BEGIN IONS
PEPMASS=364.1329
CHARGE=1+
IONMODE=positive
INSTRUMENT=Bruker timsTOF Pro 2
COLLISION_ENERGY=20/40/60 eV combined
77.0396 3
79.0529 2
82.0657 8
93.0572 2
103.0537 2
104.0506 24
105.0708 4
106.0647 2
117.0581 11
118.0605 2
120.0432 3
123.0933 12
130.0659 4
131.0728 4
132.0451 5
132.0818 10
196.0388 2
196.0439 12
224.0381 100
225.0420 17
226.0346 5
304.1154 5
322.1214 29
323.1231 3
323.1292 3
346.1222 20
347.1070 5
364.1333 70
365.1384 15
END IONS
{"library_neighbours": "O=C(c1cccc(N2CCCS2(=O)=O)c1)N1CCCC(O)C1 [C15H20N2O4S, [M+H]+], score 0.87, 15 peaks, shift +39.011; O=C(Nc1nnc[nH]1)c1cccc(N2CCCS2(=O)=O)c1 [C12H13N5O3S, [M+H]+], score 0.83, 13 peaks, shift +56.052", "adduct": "[M+H]+", "neutral_mass": "363.1253", "candidate_formulas": "C17H27ClFNS2 (-0.3 ppm), C17H21N3O4S (+1.0 ppm), C9H20ClF2N7O4 (+6.3 ppm); 91 CHNOPSFCl formulas within 10 ppm", "formula": "C17H21N3O4S", "fragments": "322.1214 C15H20N3O3S+; 224.0381 C10H10NO3S+; 104.0506 C7H6N+", "smiles": "O=C1CC2CCC(CN1)N2C(=O)c1cccc(N2CCCS2(=O)=O)c1"}
